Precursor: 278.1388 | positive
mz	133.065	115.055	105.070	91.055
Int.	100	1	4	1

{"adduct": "[M+H]+", "candidate_formulas": "C15H19NO4 (+0.4 ppm), C13H21F2NOS (+1.2 ppm), C8H19N7O2S (-2.1 ppm), C10H20ClN5O2 (+3.5 ppm), C9H20N5O3P (+4.1 ppm); 8 CHNOPSFCl formulas within 5 ppm", "formula": "C15H19NO4", "smiles": "CCc1ccccc1C(=O)N1CCC(OC)(C(=O)O)C1", "instrument": "Orbitrap ID-X", "collision_energy": "NCE 30"}
